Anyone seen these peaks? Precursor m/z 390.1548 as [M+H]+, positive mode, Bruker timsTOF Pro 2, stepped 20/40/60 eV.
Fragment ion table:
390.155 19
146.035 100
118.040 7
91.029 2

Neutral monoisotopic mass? 389.1463. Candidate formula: C19H18F3N5O. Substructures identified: amide; tertiary amine; benzene ring; piperazine; pyrazole; pyrimidine; trifluoromethyl. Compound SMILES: O=C(c1cnn2cccnc12)N1CCN(Cc2cccc(C(F)(F)F)c2)CC1.
